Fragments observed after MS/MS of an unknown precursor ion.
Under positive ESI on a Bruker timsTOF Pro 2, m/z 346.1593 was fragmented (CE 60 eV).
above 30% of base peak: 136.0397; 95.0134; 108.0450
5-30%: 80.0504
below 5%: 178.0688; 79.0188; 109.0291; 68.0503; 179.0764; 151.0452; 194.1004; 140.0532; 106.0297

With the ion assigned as [M+H]+, the free molecule has mass 346.1593 - 1.0073 = 345.1520.
Against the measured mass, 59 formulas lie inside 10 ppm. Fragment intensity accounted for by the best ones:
C18H23N3O2S +2.7 ppm, 100%
C10H19N9O5 +3.2 ppm, 100%
C13H24ClN7S +5.2 ppm, 100%
Fragment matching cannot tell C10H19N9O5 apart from C18H23N3O2S; the correct formula is C18H23N3O2S (+2.7 ppm, RDBE 9).
Product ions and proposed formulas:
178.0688 C10H12NS+, loss of C8H12N2O2
136.0397 C7H6NO2+, loss of C11H18N2S
108.0450 C6H6NO+, loss of C12H18N2OS
80.0504 C5H6N+, loss of C13H18N2O2S
79.0188 C5H3O+, loss of C13H21N3OS
Best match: CC(C)c1csc(C2CCCN(C(=O)c3ccc(=O)n(C)c3)C2)n1 [C18H23N3O2S]
